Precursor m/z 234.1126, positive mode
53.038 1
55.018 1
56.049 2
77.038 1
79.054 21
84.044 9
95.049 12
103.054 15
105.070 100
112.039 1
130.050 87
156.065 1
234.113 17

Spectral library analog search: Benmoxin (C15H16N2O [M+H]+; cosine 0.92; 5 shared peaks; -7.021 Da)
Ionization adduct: [M+H]+
Empirical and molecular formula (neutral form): C13H15NO3
Identify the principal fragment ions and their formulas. 130.050 C5H8NO3+; 105.070 C8H9+; 103.054 C8H7+; 95.049 C6H7O+; 79.054 C6H7+
Calc. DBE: 7
Give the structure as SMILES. CC(c1ccccc1)N1CC(C(=O)O)CC1=O
Instrument: Orbitrap ID-X
Which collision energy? stepped or merged NCE 15/20/60
